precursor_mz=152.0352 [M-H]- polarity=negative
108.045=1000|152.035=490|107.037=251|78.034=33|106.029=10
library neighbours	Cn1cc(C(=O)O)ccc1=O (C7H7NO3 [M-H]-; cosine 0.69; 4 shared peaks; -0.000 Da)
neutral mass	153.0426
formula	C7H7NO3
fragments	108.045 C6H6NO-, 107.037 C6H5NO-, 78.034 C5H4N-
smiles	Nc1ccc(O)c(C(=O)O)c1
name	5-Aminosalicylic acid
instrument	Orbitrap ID-X
collision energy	merged NCE 20/30/60
